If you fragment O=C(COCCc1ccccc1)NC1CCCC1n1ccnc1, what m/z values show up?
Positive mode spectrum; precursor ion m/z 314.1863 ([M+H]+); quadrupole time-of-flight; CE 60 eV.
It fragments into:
w, below 5% at m/z 67.055 [C5H7+] 96.081 [C6H10N+].
m, 5-30% at m/z 69.045 [C3H5N2+] 84.081 [C5H10N+] 103.055 [C8H7+].
s, above 30% of base peak at m/z 77.039 [C6H5+] 79.054 [C6H7+] 105.070 [C8H9+].
CCS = 168.7
